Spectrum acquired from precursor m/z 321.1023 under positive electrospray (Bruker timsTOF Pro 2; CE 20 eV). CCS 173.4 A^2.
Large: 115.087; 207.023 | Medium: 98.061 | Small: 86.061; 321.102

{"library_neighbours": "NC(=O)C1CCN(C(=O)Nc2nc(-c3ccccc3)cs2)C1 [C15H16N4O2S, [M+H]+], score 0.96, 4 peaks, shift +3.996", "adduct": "[M+H]+", "candidate_formulas": "C14H16N4O3S (+2.2 ppm), C8H18F2N4O5S (-4.9 ppm), C13H20O7S (+6.4 ppm), C11H12N8O4 (-9.8 ppm); 75 CHNOPSFCl formulas within 10 ppm", "formula": "C14H16N4O3S", "precursor_ion": "C14H17N4O3S+", "smiles": "COc1ccc2nc(NC(=O)N3CCC(C(N)=O)C3)sc2c1"}
